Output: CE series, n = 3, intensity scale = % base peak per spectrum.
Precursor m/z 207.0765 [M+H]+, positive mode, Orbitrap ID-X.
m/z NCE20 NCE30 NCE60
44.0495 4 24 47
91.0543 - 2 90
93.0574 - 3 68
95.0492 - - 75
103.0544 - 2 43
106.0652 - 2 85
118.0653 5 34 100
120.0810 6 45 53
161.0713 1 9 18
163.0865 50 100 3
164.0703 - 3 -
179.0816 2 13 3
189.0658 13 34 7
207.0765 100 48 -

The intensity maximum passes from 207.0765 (C10H11N2O3+) at low energy to 118.0653 (C8H8N+) at high energy.
- Base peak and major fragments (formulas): 189.0658 C10H9N2O2+, 179.0816 C9H11N2O2+, 163.0865 C9H11N2O+, 161.0713 C9H9N2O+, 120.0810 C8H10N+, 118.0653 C8H8N+, 106.0652 C7H8N+, 103.0544 C8H7+
- Formula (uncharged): C10H10N2O3
- Annotation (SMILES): N1(c2ccc(C(=O)O)cc2)CCNC1=O
